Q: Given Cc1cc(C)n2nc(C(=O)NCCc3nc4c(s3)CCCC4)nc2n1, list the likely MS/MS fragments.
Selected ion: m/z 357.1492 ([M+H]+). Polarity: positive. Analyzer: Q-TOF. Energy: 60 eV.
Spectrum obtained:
```
77.0385 : 0.079
79.0544 : 0.208
113.0422 : 0.088
138.0378 : 0.384 "C7H8NS+"
153.0610 : 0.042 "C8H11NS+"
166.0693 : 1.000 "C9H12NS+"
168.0657 : 0.057
175.0621 : 0.156 "C8H7N4O+"
```
Ion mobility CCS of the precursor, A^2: 190.4
